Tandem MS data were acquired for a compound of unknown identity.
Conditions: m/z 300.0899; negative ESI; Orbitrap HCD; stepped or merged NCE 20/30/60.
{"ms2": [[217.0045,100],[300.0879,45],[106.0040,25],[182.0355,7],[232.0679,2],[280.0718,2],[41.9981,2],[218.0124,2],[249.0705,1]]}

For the [M-H]- case the neutral comes to 300.0899 + 1.0073 = 301.0972 Da.
Elemental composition C16H16ClN3O (-3.4 ppm, RDBE 10), picked from 21 formulas within 5 ppm.
Which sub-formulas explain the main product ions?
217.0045 C10H4ClN3O-, loss of C6H11
182.0355 C10H4N3O-, loss of C6H11Cl
106.0040 C4N3O-, loss of C12H15Cl
Cleaved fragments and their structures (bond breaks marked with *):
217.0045 *Nc1oc(-c2ccccc2Cl)nc1C#N
182.0355 *Nc1oc(-c2ccccc2*)nc1C#N
106.0040 *Nc1oc(*)nc1C#N
The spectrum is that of 2-(2-chlorophenyl)-5-(cyclohexylamino)-1,3-oxazole-4-carbonitrile, C16H16ClN3O, SMILES N#Cc1nc(-c2ccccc2Cl)oc1NC1CCCCC1.
